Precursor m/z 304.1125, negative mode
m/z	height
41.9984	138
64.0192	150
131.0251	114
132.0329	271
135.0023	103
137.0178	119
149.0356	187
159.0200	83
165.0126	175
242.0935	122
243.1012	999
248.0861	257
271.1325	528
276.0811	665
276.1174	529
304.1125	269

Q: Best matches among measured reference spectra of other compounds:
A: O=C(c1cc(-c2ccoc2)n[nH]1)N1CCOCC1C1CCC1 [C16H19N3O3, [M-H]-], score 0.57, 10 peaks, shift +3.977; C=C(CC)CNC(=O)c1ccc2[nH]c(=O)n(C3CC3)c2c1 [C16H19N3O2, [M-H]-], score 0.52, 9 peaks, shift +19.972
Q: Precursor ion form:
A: [M-H]-
Q: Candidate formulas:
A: C15H19N3O2S (-0.1 ppm), C15H16F5N (-1.7 ppm), C23H15N (-2.2 ppm), C8H22ClFN5O2P (+4.6 ppm); 22 CHNOPSFCl formulas within 5 ppm
Q: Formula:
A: C15H19N3O2S
Q: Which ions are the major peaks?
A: 276.1174 C14H18N3OS-, 276.0811 C13H14N3O2S-, 271.1325 C15H17N3O2-, 248.0861 C12H14N3OS-, 243.1012 C13H13N3O2-, 165.0126 C7H5N2OS-, 149.0356 C7H5N2O2-, 132.0329 C7H4N2O-
Q: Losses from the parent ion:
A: CO (carbon monoxide) to 276.1174; C2H4 (ethylene) to 276.0811
Q: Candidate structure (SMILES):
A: CCC1(CNC(=O)c2cnc3c(c2)NC(=O)CS3)CCC1
Q: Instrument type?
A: Orbitrap ID-X, MSn scans merged into one pseudo-MS2
Q: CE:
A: merged NCE 20/40/45/60
